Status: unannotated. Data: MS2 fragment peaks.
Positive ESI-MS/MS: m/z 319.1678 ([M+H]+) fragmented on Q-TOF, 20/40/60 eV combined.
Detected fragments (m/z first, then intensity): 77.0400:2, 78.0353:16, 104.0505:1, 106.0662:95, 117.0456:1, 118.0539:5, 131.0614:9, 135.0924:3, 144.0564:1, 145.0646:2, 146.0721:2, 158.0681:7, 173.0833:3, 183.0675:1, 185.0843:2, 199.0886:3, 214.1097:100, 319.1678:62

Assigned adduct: [M+H]+. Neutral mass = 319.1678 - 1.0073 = 318.1605 Da.
Accurate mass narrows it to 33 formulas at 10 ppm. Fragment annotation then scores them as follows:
C15H19FN6O +0.3 ppm, 97%
C17H23ClN4 -1.9 ppm, 97%
C18H18N6 +3.9 ppm, 97%
C15H22N6S -6.7 ppm, 97%
C17H22N2O4 +8.1 ppm, 100%
Parsimony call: C18H18N6 (+3.9 ppm, RDBE 13) beats C17H22N2O4, which covers the fragments equally but needs more heteroatom kinds.
The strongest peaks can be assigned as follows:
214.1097 C11H12N5+, loss of C7H7N
118.0539 C7H6N2+, loss of C11H13N4
106.0662 C7H8N+, loss of C11H11N5
78.0353 C5H4N+, loss of C13H15N5
The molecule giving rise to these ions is Cc1nc2c3ccccc3nc(N(C)C(C)c3ccccn3)n2n1 (C18H18N6).
